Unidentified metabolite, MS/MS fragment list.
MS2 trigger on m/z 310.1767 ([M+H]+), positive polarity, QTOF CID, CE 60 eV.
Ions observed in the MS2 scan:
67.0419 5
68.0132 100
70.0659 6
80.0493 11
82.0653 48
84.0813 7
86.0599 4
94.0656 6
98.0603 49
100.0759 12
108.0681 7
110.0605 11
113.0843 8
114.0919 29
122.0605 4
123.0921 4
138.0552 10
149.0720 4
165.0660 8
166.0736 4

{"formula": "C15H23N3O4", "smiles": "CNC(=O)C1(COC)CCCN1C(=O)c1cc(C(C)C)no1"}
